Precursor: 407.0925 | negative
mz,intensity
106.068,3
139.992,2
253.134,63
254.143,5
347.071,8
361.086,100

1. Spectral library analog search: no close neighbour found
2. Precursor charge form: [M+HCOO]-
3. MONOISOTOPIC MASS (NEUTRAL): 362.0936
4. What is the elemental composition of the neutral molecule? C17H18N2O5S
5. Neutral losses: CH2O2 (formic acid from the adduct) to 361.086
6. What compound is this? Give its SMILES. c1cc(S(=O)(=O)N(C)c2ccccc2C(=O)OC)ccc1C(=O)NC
7. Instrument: Bruker timsTOF Pro 2
8. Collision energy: 20 eV
9. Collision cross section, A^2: 188.4
